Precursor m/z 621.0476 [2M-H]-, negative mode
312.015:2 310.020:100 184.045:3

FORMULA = C13H13NO4S2
FRAGMENTS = 310.020 C13H12NO4S2-
SMILES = O=C(O)c1csc(S(=O)(=O)Nc2cccc(C)c2C)c1
NAME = 5-[(2,3-dimethylphenyl)sulfamoyl]thiophene-3-carboxylic acid
INSTRUMENT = Bruker timsTOF Pro 2
COLLISION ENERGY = 20 eV
CCS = 229.7
